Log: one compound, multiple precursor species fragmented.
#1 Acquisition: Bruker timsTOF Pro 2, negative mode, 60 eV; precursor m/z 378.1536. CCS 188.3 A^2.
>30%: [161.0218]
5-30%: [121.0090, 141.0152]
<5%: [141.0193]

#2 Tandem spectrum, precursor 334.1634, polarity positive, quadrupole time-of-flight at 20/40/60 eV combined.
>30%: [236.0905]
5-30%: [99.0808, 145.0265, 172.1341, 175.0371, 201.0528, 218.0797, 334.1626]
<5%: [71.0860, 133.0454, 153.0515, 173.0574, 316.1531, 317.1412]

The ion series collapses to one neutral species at 333.1554 from 378.1536 as [M+HCOO]-, 333.1561 from 334.1634 as [M+H]+.
{"formula": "C16H22F3NO3", "fragments": "from the [M+HCOO]- precursor, 161.0218 C7H4F3O-, 121.0090 C7H2FO-", "smiles": "CC(C)(C)CC(=O)NCC(O)COc1ccc(C(F)(F)F)cc1"}
